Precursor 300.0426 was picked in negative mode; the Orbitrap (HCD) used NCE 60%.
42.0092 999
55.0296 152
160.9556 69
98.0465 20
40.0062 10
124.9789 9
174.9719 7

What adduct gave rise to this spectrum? [M-H]-. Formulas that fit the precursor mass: C11H13Cl2N5O (+0.5 ppm), C11H12ClF4NO2 (+2.0 ppm), C8H12N7O2PS (-4.0 ppm); 30 CHNOPSFCl formulas within 5 ppm. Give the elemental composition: C11H13Cl2N5O. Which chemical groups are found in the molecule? benzene ring; aryl chloride. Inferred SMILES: N(Cc1cc(Cl)cc(Cl)c1OCC)c1nnnn1C.
